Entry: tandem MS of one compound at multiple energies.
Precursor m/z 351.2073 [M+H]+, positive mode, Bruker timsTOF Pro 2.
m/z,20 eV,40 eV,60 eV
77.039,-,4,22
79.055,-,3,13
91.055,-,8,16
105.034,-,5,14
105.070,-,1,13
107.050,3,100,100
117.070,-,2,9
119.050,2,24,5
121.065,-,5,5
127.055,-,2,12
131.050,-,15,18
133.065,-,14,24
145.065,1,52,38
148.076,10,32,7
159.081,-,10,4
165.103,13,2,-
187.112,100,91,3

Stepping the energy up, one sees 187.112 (C13H15O+) lose its lead to 107.050 (C7H7O+).
Interpreted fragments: 187.112 C13H15O+, 165.103 C9H13N2O+, 148.076 C9H10NO+, 145.065 C10H9O+, 133.065 C9H9O+, 131.050 C9H7O+, 127.055 C10H7+, 119.050 C8H7O+. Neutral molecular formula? C22H26N2O2. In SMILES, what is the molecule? O=C(NCCNC1CC2(CCCC2)Oc2ccccc21)c1ccccc1.
